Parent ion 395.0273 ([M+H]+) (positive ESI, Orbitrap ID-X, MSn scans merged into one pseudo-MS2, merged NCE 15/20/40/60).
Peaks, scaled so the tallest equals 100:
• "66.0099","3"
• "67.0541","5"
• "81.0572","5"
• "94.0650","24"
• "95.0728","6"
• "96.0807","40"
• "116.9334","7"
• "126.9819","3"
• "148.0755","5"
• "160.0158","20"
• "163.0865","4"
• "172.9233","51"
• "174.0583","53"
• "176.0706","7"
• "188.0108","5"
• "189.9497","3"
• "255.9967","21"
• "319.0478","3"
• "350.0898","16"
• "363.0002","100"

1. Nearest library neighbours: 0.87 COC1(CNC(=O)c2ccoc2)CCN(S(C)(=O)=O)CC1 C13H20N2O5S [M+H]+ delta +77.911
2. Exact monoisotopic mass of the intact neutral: 394.0198
3. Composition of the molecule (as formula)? C13H19BrN2O5S
4. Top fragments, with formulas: 363.0002 C12H16BrN2O4S+; 174.0583 C7H12NO2S+; 172.9233 C5H2BrO2+
5. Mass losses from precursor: CH4O (methanol) to 363.0002
6. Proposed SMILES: COC1(CNC(=O)c2ccc(Br)o2)CCN(S(C)(=O)=O)CC1
